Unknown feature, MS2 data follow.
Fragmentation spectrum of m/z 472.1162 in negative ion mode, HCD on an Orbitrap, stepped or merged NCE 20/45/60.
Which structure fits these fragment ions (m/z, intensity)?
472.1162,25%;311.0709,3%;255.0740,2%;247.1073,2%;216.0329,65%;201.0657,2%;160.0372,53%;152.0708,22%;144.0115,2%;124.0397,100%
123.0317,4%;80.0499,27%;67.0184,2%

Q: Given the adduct [M-H]-, what is the neutral mass? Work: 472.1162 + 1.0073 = 473.1235 Da.
Mass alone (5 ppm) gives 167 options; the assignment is C20H22F3N3O5S, error +0.5 ppm, RDBE 10.
How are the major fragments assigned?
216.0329 C8H10NO4S-, loss of C12H11F3N2O
152.0708 C8H10NO2-, loss of C12H11F3N2O3S
124.0397 C6H6NO2-, loss of C14H15F3N2O3S
123.0317 C6H5NO2-, loss of C14H16F3N2O3S
80.0499 C5H6N-, loss of C15H15F3N2O5S
Rough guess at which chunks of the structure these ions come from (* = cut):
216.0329 *S(=O)(=O)c1cc(C(=O)OCC)n(C)c1
152.0708 *c1cc(C(=O)OCC)n(C)c1
124.0397 *OC(=O)c1cc(*)cn1C
123.0317 *OC(=O)c1cc(*)cn1C
So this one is ETHYL 1-METHYL-4-[(2-{[3-(TRIFLUOROMETHYL)PHENYL]CARBAMOYL}PYRROLIDIN-1-YL)SULFONYL]-1H-PYRROLE-2-CARBOXYLATE, C20H22F3N3O5S, with SMILES CCOC(=O)c1cc(S(=O)(=O)N2CCCC2C(=O)Nc2cccc(C(F)(F)F)c2)cn1C.
